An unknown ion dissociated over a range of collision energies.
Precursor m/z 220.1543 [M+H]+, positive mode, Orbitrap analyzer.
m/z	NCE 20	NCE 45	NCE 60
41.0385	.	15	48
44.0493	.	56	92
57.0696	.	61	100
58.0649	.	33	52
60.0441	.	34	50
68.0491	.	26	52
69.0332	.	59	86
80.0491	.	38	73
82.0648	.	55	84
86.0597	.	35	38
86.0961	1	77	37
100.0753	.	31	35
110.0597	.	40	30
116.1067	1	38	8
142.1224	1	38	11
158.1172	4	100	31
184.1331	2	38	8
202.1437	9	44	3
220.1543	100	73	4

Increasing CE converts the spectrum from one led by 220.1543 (C10H22NO4+) to one led by 57.0696 (C4H9+).
{"fragments": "202.1437 C10H20NO3+; 184.1331 C10H18NO2+; 158.1172 C8H16NO2+; 142.1224 C8H16NO+; 116.1067 C6H14NO+; 110.0597 C6H8NO+; 100.0753 C5H10NO+; 86.0961 C5H12N+", "formula": "C10H21NO4", "class": "Organoheterocyclic compounds / Piperidines", "smiles": "CCCCN1CC(O)C(O)C(O)C1CO", "name": "Miglustat"}
